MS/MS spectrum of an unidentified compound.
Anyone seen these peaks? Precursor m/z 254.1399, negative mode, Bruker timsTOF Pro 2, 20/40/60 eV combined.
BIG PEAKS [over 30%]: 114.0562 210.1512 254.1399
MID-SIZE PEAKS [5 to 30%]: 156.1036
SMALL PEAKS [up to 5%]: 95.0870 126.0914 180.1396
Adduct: [M-H]-
Formula: C13H21NO4
Smiles: C(CC1CCOCC1)C(=O)N1CCC(C(=O)O)C1
